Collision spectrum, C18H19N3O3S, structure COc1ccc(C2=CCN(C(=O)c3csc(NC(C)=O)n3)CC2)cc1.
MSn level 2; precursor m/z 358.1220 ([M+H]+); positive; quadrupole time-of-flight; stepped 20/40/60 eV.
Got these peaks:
HIGH (> 30 %) at m/z 158.0730,169.0071,173.0965.
MID (5–30 %) at m/z 115.0545,126.9964,131.0493,141.0703,198.0336.
CCS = 189.2
